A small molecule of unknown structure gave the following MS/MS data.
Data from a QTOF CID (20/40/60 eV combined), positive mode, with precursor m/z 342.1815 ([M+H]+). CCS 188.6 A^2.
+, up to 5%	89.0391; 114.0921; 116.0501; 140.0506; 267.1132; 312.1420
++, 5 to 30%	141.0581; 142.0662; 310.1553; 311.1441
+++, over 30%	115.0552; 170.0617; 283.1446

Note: [M+H]+ assumed; M = 342.1815 - 1.0073 = 341.1742 Da.
Formula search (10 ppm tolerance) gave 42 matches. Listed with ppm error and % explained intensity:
C10H25FN7O3P +0.5 ppm, 89%
C19H23N3O3 +0.8 ppm, 100%
C15H19N9O +8.7 ppm, 97%
Only C19H23N3O3 explains m/z 311.1441, assigning it to C18H19N2O3+; C15H19N9O does not.
Formula C19H23N3O3 matches the most product ion signal (+0.8 ppm, 10 rings plus double bonds).
Product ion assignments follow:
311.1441 C18H19N2O3+, loss of methylamine (CH5N)
310.1553 C18H20N3O2+, loss of methanol (CH4O)
283.1446 C17H19N2O2+, loss of C2H5NO
170.0617 C11H8NO+, loss of C8H16N2O2
142.0662 C10H8N+, loss of C9H16N2O3
141.0581 C10H7N+, loss of C9H17N2O3
115.0552 C9H7+, loss of C10H17N3O3
Cleavage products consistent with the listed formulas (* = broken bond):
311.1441 *C(=O)C1(COC)CCCN1C(=O)c1ccc(C2(C#N)CC2)cc1
310.1553 *CC1(C(=O)NC)CCCN1C(=O)c1ccc(C2(C#N)CC2)cc1
283.1446 *C1(COC)CCCN1C(=O)c1ccc(C2(C#N)CC2)cc1
170.0617 *C(=O)c1ccc(C2(C#N)CC2)cc1
With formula C19H23N3O3, the structure that explains the spectrum is CNC(=O)C1(COC)CCCN1C(=O)c1ccc(C2(C#N)CC2)cc1.
